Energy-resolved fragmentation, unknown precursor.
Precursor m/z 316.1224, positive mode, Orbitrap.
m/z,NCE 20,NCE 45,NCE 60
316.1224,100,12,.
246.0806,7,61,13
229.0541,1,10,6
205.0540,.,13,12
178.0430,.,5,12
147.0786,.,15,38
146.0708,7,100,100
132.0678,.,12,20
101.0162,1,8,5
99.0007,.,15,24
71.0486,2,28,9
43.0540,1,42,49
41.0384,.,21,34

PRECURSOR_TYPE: [M+H]+. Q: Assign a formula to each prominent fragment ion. 246.0806 C11H12N5S+; 229.0541 C11H9N4S+; 71.0486 C4H7O+; 43.0540 C3H7+; 41.0384 C3H5+. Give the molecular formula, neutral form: C15H17N5OS. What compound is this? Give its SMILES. Cc1cc(-c2nn3c(C)nnc3s2)ccc1NC(=O)C(C)C. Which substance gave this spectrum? 2-methyl-N-[2-methyl-4-(3-methyl[1,2,4]triazolo[3,4-b][1,3,4]thiadiazol-6-yl)phenyl]propanamide.
